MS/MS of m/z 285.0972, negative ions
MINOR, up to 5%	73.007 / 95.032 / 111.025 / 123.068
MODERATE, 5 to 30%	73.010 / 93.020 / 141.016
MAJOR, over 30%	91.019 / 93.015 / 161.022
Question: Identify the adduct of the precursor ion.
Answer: [M-H]-
Question: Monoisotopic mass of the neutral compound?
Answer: 286.1041
Question: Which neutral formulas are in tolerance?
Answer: C12H13F3N4O (+1.2 ppm), C10H18N6S2 (+3.6 ppm), C12H19ClN4S (+9.0 ppm); 33 CHNOPSFCl formulas within 10 ppm
Question: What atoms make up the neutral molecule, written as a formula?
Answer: C12H13F3N4O
Question: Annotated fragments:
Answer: 161.022 C7H4F3O-, 141.016 C7H3F2O-, 91.019 C6H3O-
Question: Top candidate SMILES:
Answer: O(c1ccc(CNc2nc(C)nn2C)cc1F)C(F)F
Question: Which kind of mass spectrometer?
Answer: Bruker timsTOF Pro 2
Question: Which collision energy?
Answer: 40 eV
Question: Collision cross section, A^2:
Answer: 164.1
